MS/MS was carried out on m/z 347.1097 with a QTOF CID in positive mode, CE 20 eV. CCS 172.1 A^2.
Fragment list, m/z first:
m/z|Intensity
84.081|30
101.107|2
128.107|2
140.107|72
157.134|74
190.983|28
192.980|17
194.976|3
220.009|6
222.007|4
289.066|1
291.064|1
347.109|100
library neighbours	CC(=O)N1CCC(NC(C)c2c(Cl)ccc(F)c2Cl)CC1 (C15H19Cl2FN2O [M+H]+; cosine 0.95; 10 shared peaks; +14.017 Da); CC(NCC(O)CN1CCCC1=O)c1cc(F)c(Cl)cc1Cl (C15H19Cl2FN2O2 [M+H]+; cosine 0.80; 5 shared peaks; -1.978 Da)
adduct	[M+H]+
formula	C16H21Cl2FN2O
fragments	220.009 C9H9Cl2FN+; 190.983 C8H6Cl2F+; 157.134 C8H17N2O+; 140.107 C8H14NO+; 84.081 C5H10N+
diagnostic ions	84.081 = tetrahydropyridinium (piperidine type)
smiles	CCC(=O)N1CCC(NC(C)c2c(Cl)ccc(F)c2Cl)CC1
